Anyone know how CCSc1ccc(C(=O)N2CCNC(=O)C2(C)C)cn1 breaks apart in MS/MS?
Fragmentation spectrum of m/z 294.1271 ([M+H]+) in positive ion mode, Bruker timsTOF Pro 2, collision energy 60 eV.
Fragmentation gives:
78.0346 [0.221]; 82.9955 [0.214]; 104.0501 [0.081]; 105.0573 [0.093]; 110.0062 [1.000]; 112.0214 [0.068]; 112.0763 [0.043]; 121.0399 [0.082]; 138.0012 [0.611]; 139.0456 [0.080]; 140.0165 [0.078]; 155.0279 [0.104]; 166.0329 [0.102]; 167.0288 [0.046]; 181.0429 [0.042]
